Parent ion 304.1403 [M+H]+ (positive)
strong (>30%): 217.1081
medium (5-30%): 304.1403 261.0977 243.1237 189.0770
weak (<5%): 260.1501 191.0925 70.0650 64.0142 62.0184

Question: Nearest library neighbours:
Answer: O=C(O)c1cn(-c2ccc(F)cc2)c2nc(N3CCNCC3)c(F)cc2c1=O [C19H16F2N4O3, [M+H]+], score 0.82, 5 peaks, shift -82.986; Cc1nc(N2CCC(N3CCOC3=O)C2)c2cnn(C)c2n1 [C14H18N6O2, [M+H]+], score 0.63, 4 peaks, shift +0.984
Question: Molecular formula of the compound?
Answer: C14H17N5O3
Question: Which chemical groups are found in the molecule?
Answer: carboxylic acid, secondary amine, pyridine, piperazine, pyrimidine
Question: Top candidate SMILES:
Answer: CCn1cc(C(=O)O)c(=O)c2cnc(N3CCNCC3)nc21
Question: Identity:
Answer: pipemidic acid
Question: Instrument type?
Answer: Orbitrap ID-X
Question: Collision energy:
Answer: 30% (normalized)
